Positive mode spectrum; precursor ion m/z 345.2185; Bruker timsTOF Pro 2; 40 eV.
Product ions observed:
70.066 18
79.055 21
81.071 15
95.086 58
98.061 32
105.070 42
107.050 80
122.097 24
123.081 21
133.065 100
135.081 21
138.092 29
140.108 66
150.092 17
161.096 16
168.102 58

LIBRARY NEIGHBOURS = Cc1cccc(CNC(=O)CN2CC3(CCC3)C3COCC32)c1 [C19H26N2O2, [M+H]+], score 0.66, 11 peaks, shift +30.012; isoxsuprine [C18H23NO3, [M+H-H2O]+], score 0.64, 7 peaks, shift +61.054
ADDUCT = [M+H]+
FORMULA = C20H28N2O3
FRAGMENTS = 168.102 C9H14NO2+, 140.108 C8H14NO+, 133.065 C9H9O+, 107.050 C7H7O+, 95.086 C7H11+
RDBE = 8
SMILES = CCOc1ccc(C2CC2NC(=O)N2CCC(C3CCOC3)C2)cc1
